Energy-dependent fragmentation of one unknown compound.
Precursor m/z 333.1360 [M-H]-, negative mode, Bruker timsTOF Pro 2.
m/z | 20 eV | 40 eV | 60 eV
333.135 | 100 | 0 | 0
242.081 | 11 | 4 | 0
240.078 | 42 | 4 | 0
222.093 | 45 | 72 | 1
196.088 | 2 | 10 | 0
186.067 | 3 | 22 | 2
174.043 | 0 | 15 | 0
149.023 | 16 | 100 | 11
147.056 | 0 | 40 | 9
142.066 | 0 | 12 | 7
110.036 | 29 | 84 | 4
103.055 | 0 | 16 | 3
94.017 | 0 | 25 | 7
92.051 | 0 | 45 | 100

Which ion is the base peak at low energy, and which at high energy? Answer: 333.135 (C19H17N4O2-) and 92.051 (C6H6N-), respectively.
{"fragments": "242.081 C12H10N4O2-; 240.078 C13H10N3O2-; 222.093 C15H12NO-; 174.043 C9H6N2O2-; 149.023 C6H3N3O2-; 147.056 C8H7N2O-; 142.066 C10H8N-; 110.036 C4H4N3O-", "formula": "C19H18N4O2", "smiles": "O=C(NC(Cc1ccccc1)C(=O)Nc1ccccc1)c1cc[nH]n1"}
